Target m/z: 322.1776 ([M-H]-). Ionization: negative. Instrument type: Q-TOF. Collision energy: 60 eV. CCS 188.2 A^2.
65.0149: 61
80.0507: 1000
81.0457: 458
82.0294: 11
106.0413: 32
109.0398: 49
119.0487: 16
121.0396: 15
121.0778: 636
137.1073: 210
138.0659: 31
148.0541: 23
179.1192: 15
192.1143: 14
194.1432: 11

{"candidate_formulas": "C9H25N9O2S (-1.0 ppm), C16H25N3O4 (+1.1 ppm), C14H30FN3S2 (-5.1 ppm), C14H22FN7O (-6.5 ppm); 23 CHNOPSFCl formulas within 10 ppm", "formula": "C16H25N3O4", "fragments": "138.0659 C6H8N3O-; 137.1073 C8H13N2-; 121.0778 C7H9N2-; 109.0398 C5H5N2O-; 81.0457 C4H5N2-; 80.0507 C5H6N-", "smiles": "Cc1cc(C(=O)N(CC(=O)O)C2CCOCC2)nn1C(C)(C)C"}
